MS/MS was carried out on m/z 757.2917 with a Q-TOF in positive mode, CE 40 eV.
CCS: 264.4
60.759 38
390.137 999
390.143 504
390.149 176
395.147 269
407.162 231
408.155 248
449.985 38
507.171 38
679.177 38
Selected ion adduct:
[2M+Na]+
Identify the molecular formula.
C18H20F3N3O2
